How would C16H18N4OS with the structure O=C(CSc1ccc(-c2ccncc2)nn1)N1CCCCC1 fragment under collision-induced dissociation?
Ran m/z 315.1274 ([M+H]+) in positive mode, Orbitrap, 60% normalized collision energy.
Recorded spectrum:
- ABUNDANT (over 30%): 202.043 104.049 174.037
- LESS ABUNDANT (5 to 30%): 160.021 117.057 84.080 143.073 175.033 173.029 169.064 170.071 130.065 131.060 69.070
